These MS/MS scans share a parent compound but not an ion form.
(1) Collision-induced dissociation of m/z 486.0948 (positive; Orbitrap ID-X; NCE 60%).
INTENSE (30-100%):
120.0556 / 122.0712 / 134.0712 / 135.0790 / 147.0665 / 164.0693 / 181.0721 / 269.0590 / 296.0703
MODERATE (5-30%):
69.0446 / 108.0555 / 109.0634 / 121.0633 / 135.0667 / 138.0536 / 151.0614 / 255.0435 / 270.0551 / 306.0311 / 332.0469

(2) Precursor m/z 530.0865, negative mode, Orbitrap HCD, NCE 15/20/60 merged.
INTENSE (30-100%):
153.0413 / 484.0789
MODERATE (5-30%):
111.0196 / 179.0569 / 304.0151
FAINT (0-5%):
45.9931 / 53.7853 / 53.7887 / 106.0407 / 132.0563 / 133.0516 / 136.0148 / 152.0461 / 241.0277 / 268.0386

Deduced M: 485.0875 from 486.0948 as [M+H]+, 485.0883 from 530.0865 as [M+HCOO]-.
FORMULA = C20H17Cl2N9O2
FRAGMENTS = from the [M+HCOO]- precursor, 484.0789 C20H16Cl2N9O2-
CLASS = Diazines / Pyrimidines and pyrimidine derivatives
SMILES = Nc1nc(NCCNc2ncc(-n3ccnc3)c(-c3ccc(Cl)cc3Cl)n2)ccc1[N+](=O)[O-]
